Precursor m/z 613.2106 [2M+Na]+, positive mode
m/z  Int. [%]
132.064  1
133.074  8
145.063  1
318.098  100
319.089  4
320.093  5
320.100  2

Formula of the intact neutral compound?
C12H17N5O2S
Which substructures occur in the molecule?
sulfonamide; imidazole; pyrimidine
Identify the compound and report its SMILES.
Cc1cc(C)nc(NS(=O)(=O)c2cn(C(C)C)cn2)n1
Which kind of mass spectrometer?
Bruker timsTOF Pro 2
CE:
60 eV
CCS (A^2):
242.8
